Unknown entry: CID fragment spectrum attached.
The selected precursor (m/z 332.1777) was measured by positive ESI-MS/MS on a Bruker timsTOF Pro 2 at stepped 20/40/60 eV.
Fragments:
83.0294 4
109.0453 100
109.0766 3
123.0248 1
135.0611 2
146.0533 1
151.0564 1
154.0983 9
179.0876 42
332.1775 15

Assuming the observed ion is [M+H]+, M is 332.1777 - 1.0073 = 331.1704 Da.
For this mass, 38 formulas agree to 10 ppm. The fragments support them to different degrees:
C11H22FN9S +0.4 ppm, 100%
C15H23F2N3O3 -1.0 ppm, 100%
C18H22FN3O2 +2.5 ppm, 100%
C16H27FNO3P -2.5 ppm, 100%
C11H19F2N9O +7.1 ppm, 100%
Fragments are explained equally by C18H22FN3O2 and C11H22FN9S; identified formula C18H22FN3O2 (+2.5 ppm, RDBE 9).
Subformula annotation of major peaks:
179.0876 C11H12FO+, loss of C7H11N3O
109.0453 C7H6F+, loss of C11H17N3O2; fluorobenzyl
Structural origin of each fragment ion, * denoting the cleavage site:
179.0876 *C(c1ccc(F)cc1)C1CCCO1
109.0453 *C(*)c1ccc(F)cc1
Hence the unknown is Cc1cc(C)n(CC(=O)NC(c2ccc(F)cc2)C2CCCO2)n1, corresponding to C18H22FN3O2.
